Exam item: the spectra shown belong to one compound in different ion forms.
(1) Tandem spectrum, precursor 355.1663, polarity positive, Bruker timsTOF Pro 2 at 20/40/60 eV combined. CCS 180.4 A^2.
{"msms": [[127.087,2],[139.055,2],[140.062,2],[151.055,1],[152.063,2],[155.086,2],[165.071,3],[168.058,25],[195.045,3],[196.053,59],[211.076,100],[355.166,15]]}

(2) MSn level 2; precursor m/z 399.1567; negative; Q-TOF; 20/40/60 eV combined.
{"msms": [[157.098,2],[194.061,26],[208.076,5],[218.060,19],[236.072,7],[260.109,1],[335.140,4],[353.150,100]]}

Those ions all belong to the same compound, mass 354.1590 from 355.1663 as [M+H]+; 354.1585 from 399.1567 as [M+HCOO]-.
Predicted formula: C20H22N2O4. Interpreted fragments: from the [M+H]+ precursor, 211.076 C14H11O2+, 196.053 C13H8O2+, 168.058 C12H8O+, 165.071 C13H9+. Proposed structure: C1C(O)C(CC(N)=O)CN1C(=O)c1ccccc1-c1ccccc1OC.
